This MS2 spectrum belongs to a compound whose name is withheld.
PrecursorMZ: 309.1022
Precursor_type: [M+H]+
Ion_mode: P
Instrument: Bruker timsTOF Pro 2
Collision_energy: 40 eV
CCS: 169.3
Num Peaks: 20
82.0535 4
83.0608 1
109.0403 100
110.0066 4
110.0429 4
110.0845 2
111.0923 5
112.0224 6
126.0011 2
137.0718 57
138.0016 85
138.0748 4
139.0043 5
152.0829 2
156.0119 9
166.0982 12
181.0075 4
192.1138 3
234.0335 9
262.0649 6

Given [M+H]+, one obtains M = 309.1022 - 1.0073 = 308.0949 Da.
At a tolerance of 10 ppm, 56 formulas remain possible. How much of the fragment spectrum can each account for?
C10H17FN4O4S -1.7 ppm, 89%
C13H16N4O3S +2.0 ppm, 89%
C11H21N2O4PS -3.4 ppm, 83%
C8H17ClN8OS +4.8 ppm, 89%
C10H14F2N4O5 +5.5 ppm, 63%
Fragment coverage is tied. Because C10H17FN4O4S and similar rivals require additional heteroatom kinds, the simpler C13H16N4O3S is chosen (+2.0 ppm; RDBE 8).
With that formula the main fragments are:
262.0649 C12H12N3O2S+, loss of CH5NO
181.0075 C7H5N2O2S+, loss of C6H12N2O
166.0982 C8H12N3O+, loss of C5H5NO2S
156.0119 C6H6NO2S+, loss of C7H11N3O
138.0016 C6H4NOS+, loss of C7H13N3O2
137.0718 C7H9N2O+, loss of C6H8N2O2S
112.0224 C5H6NS+, loss of C8H11N3O3
111.0923 C6H11N2+, loss of C7H6N2O3S
109.0403 C5H5N2O+, loss of C8H12N2O2S
Observed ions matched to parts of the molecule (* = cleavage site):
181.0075 *C(=O)NCCc1nc(C(*)=O)cs1
166.0982 *CNC(=O)c1cc(C)nn1CC
156.0119 *CCc1nc(C(=O)O)cs1
138.0016 *CCc1nc(C(*)=O)cs1
Everything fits CCn1nc(C)cc1C(=O)NCCc1nc(C(=O)O)cs1, a C13H16N4O3S molecule.
